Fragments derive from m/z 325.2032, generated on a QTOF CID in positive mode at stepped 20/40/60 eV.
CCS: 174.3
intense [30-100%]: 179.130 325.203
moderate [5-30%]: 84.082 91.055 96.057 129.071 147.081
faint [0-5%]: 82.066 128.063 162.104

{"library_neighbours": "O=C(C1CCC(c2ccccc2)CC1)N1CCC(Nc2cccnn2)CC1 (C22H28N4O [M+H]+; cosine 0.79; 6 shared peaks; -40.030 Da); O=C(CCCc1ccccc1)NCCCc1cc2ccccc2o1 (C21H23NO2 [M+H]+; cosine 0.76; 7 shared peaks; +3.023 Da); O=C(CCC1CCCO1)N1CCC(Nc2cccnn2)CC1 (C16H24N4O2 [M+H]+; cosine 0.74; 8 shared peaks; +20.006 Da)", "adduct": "[M+H]+", "formula": "C19H24N4O", "fragments": "179.130 C9H15N4+; 147.081 C10H11O+; 96.057 C4H6N3+; 91.055 C7H7+; 84.082 C5H10N+", "rdbe": "10", "smiles": "O=C(CCCc1ccccc1)N1CCC(Nc2cccnn2)CC1"}
